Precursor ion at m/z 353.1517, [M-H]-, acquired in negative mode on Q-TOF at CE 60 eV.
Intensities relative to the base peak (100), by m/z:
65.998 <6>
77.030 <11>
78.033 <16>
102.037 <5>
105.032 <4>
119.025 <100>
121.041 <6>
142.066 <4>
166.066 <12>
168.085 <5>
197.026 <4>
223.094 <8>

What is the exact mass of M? 354.1580
Formula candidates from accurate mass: C11H24FN6O4P (+2.6 ppm), C20H22N2O4 (+2.9 ppm), C10H20F6N6O (-3.7 ppm), C17H23F5O2 (-8.0 ppm), C14H27FN2O5S (-9.9 ppm); 65 CHNOPSFCl formulas within 10 ppm
Empirical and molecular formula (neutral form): C20H22N2O4
Q: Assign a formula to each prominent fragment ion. 168.085 C12H10N-, 102.037 C7H4N-, 77.030 C5H3N-
Name: 4-{benzyl[(oxan-4-yl)methyl]carbamoyl}pyridine-2-carboxylic acid
Proposed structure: O=C(O)c1cc(C(=O)N(Cc2ccccc2)CC2CCOCC2)ccn1
